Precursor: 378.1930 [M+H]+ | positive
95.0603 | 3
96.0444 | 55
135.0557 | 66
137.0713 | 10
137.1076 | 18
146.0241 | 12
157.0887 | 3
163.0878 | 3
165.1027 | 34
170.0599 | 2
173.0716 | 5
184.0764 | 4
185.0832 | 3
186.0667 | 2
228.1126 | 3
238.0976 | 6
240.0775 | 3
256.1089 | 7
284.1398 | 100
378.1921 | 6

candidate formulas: C15H29Cl2N7 (-1.1 ppm), C21H23N5O2 (+1.5 ppm), C15H31ClF3N3S (-5.9 ppm), C10H29Cl2N9O2 (+9.5 ppm), C13H30F3N5S2 (-9.9 ppm); 61 CHNOPSFCl formulas within 10 ppm
formula: C21H23N5O2
fragments: 284.1398 C16H18N3O2+, 165.1027 C9H13N2O+, 135.0557 C7H7N2O+
rdbe: 13
groups: amide, benzene ring, pyridine, pyrazole
smiles: CCn1nc(C(C)C)cc1C(=O)Nc1cccc(C(=O)Nc2ccncc2)c1
instrument: Bruker timsTOF Pro 2
collision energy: 40 eV
ccs: 210.8
